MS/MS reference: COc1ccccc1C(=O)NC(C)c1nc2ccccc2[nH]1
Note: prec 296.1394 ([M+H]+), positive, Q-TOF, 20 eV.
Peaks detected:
strong (>30%): 135.045 [C8H7O2+] 145.077 [C9H9N2+] 296.140 [C17H18N3O2+]
medium (5-30%): 152.071 [C8H10NO2+]
CCS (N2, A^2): 170.8
